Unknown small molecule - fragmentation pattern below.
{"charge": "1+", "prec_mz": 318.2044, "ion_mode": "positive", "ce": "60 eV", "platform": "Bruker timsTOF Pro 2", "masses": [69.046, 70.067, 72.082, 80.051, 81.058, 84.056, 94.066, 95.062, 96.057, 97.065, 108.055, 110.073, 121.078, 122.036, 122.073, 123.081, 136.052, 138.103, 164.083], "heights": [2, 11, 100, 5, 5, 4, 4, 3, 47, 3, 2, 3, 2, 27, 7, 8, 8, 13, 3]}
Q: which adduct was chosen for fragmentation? [M+H]+. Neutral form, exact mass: 317.1964. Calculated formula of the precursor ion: C15H24N7O+. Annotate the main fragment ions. 122.036 C5H4N3O+, 96.057 C4H6N3+, 72.082 C4H10N+. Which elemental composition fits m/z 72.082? C4H10N+. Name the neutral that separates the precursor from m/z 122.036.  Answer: C10H20N4. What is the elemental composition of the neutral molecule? C15H23N7O. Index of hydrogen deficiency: 8. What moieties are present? tertiary amine, urea, pyrazole. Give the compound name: 1-{1-[2-(dimethylamino)ethyl]-1H-pyrazol-3-yl}-3-[3-(2-methylcyclopropyl)-1H-pyrazol-5-yl]urea. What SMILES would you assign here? CC1CC1c1cc(NC(=O)Nc2ccn(CCN(C)C)n2)[nH]n1.
